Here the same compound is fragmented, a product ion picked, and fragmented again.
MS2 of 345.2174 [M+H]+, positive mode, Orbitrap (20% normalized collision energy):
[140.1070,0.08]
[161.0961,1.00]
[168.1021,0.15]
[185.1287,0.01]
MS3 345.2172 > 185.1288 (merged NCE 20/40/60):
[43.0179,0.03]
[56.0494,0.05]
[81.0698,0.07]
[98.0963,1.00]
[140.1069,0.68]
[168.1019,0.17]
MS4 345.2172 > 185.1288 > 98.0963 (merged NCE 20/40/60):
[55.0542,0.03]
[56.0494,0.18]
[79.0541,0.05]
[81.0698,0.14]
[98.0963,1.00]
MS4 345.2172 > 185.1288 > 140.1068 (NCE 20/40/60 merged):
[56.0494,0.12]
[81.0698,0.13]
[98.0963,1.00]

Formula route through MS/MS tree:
C20H29N2O3+ -(C11H12O)-> C9H17N2O2+ -(C3H5NO2)-> C6H12N+
C20H29N2O3+ -(C11H12O)-> C9H17N2O2+ -(CH3NO)-> C8H14NO+
Identify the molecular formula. C20H28N2O3. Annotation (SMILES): CCc1cccc2c1OCCC2NC(=O)C1(NC(C)=O)CCCCC1.
